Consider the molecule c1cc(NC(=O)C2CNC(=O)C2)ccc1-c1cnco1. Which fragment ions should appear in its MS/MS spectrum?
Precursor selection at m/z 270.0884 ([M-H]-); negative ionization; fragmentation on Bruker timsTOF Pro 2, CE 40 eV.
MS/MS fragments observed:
Moderate (5-30%):
98.0249 [C4H4NO2-] / 130.0532 [C8H6N2-] / 158.0481 [C9H6N2O-] / 211.0507 [C12H7N2O2-] / 213.0668 [C12H9N2O2-] / 241.0854 [C13H11N3O2-]
Major (30-100%):
157.0406 [C9H5N2O-] / 159.0561 [C9H7N2O-]
